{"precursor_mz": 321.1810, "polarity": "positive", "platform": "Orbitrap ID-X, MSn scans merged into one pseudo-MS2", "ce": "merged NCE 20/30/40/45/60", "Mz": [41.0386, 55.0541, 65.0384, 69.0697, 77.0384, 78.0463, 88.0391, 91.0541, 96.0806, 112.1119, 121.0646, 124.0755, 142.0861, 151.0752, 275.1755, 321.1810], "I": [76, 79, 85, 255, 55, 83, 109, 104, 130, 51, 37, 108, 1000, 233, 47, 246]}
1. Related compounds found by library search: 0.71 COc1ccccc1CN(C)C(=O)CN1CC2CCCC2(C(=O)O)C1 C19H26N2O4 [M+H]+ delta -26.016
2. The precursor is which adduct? [M+H]+
3. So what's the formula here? C17H24N2O4
4. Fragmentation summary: 151.0752 C9H11O2+; 142.0861 C7H12NO2+; 96.0806 C6H10N+; 88.0391 C3H6NO2+; 69.0697 C5H9+
5. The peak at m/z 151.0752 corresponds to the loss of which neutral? C8H14N2O2
6. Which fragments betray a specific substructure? 77.0384 = phenyl
7. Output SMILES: CCOc1ccc(NC(=O)CC(C(=O)O)N2CCCCC2)cc1
